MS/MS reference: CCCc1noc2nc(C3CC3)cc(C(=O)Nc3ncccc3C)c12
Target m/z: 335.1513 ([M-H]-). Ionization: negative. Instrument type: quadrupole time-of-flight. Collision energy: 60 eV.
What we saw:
medium, 5-30%:
159.056; 133.041; 132.046; 131.038; 102.035; 65.004
strong, 30-100%:
103.043; 90.035
CCS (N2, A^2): 184.2
